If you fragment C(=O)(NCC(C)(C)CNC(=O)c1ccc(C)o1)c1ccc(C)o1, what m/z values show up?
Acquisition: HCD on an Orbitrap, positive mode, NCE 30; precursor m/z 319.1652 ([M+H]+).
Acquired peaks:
High [> 30 %]	237.1234 [C12H17N2O3+], 194.1174 [C11H16NO2+], 109.0282 [C6H5O2+]
Mid [5–30 %]	193.1333 [C11H17N2O+], 138.0548 [C7H8NO2+]
